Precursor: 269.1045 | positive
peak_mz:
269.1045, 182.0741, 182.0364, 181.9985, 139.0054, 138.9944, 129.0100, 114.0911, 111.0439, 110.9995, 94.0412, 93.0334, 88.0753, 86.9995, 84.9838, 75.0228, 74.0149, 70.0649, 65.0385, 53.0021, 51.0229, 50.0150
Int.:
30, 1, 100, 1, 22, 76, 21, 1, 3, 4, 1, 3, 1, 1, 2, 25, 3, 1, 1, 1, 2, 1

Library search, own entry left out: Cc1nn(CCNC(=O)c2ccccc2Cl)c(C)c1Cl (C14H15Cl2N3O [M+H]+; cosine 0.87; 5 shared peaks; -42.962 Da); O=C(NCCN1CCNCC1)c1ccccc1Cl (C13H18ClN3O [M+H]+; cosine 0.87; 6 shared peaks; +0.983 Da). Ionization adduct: [M+H]+. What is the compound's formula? C13H17ClN2O2. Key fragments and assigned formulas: 182.0364 C9H9ClNO+, 138.9944 C7H4ClO+, 75.0228 C6H3+. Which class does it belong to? Benzene and substituted derivatives / Benzoic acids and derivatives. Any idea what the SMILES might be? O=C(NCCN1CCOCC1)c1ccc(Cl)cc1. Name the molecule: moclobemide. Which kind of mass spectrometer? Orbitrap ID-X, MSn scans merged into one pseudo-MS2. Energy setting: NCE 20/30/40/60 merged.
